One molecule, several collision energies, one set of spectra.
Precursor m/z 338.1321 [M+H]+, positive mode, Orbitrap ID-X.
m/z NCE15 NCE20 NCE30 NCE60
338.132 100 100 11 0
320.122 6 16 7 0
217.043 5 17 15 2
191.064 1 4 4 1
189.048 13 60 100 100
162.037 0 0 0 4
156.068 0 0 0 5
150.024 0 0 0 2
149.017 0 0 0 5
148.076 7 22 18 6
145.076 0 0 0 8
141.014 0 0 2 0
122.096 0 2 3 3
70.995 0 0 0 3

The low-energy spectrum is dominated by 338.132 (C19H20N3OS+), the high-energy spectrum by 189.048 (C10H9N2S+).
{"fragments": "320.122 C19H18N3S+, 217.043 C11H9N2OS+, 189.048 C10H9N2S+, 148.076 C9H10NO+", "formula": "C19H19N3OS", "smiles": "Cc1cccc(NC(=O)Cc2csc(Nc3ccccc3)n2)c1C"}
